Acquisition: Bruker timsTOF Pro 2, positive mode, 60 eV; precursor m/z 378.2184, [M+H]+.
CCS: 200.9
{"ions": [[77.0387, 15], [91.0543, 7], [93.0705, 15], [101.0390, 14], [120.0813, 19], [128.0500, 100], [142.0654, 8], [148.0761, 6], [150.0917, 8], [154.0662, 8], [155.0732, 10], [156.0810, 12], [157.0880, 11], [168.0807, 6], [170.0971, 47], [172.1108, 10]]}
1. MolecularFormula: C23H27N3O2
2. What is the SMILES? COc1c(C)cnc(CN(C)C(=O)c2cc(C(C)C)nc3ccccc23)c1C
